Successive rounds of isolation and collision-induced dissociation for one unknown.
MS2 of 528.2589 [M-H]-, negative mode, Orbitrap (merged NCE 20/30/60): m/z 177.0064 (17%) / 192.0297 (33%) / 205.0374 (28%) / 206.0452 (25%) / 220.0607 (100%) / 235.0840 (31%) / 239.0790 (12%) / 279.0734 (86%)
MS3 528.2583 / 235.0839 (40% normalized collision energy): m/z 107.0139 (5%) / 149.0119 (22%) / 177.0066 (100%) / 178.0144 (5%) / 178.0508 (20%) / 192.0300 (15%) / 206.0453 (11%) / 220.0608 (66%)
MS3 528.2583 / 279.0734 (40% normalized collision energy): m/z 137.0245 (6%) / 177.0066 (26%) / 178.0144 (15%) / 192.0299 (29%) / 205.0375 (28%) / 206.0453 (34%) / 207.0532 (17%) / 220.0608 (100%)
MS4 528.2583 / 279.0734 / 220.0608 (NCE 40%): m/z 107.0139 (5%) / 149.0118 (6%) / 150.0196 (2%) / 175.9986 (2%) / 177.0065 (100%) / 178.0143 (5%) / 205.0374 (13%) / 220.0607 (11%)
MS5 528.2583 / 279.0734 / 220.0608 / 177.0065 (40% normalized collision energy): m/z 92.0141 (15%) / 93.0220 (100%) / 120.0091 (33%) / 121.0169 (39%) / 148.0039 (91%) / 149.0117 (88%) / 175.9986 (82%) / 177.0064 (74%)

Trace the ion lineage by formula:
C29H38NO8-, minus C16H25O2 gives C13H13NO6-, minus C2H3O2 gives C11H10NO4-, minus C3H7 gives C8H3NO4-
Formula: C29H39NO8
Smiles: COc1cc2c(c(O)c1OCC=C(C)CCC=C(C)CCC=C(C)C)CN(C(CCC(=O)O)C(=O)O)C2=O
